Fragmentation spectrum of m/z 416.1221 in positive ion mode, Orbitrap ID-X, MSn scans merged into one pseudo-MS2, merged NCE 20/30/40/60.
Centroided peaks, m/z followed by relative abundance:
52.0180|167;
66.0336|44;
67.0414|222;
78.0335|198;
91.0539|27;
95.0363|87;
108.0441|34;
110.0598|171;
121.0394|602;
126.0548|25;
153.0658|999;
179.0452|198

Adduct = [M+H]+
Neutral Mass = 415.1144
Formula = C21H16F3N3O3
Smiles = COc1ccncc1C(=O)NC(=O)Nc1ccc(-c2ccccc2)c(C(F)(F)F)c1
Name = S1P1 Agonist III
